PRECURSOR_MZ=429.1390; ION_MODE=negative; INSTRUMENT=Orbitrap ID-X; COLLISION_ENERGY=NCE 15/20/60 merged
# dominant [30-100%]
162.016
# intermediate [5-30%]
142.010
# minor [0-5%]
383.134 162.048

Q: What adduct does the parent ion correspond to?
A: [M+HCOO]-
Q: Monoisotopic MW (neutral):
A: 384.1409
Q: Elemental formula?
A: C17H19F3N4O3
Q: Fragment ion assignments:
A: 142.010 C6H2F2NO-
Q: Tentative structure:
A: CC1Cc2c(C(=O)NCCOc3ncccc3C(F)(F)F)n[nH]c2C(C)O1
